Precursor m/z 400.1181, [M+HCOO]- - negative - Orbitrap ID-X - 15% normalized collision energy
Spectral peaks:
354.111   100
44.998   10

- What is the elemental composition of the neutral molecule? C18H18ClN5O
- Fragment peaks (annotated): 354.111 C18H17ClN5O-
- Propose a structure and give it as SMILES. OCCCNc1cc(-c2ccnc(Nc3cccc(Cl)c3)n2)ccn1
